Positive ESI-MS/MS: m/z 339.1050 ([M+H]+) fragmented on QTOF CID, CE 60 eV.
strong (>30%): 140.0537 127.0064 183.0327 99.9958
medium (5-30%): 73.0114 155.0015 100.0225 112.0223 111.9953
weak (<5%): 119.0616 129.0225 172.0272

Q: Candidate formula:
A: C15H19ClN4OS
Q: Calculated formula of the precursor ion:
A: C15H20ClN4OS+
Q: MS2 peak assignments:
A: 183.0327 C8H8ClN2O+; 140.0537 C7H10NS+; 127.0064 C5H4ClN2+
Q: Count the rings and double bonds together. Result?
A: 8
Q: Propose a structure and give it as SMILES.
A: N(CC)c1ncc(C(=O)NC(C)(C)c2ncc(C)s2)cc1Cl
